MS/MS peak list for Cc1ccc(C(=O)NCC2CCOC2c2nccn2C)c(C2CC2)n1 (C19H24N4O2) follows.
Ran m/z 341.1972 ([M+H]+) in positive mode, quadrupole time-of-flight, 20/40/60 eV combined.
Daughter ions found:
abundant at m/z 341.198 [C19H25N4O2+], 160.076 [C10H10NO+], 153.103 [C8H13N2O+], 117.058 [C8H7N+], 132.081 [C9H10N+].
less abundant at m/z 165.103 [C9H13N2O+], 189.103 [C11H13N2O+], 135.092 [C8H11N2+], 131.073 [C9H9N+], 123.092 [C7H11N2+], 122.084 [C7H10N2+].
low abundance at m/z 147.092 [C9H11N2+], 134.084 [C8H10N2+], 107.061 [C6H7N2+], 130.065 [C9H8N+], 323.187 [C19H23N4O+], 159.069, 95.061 [C5H7N2+], 91.054.
Collision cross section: 185.4
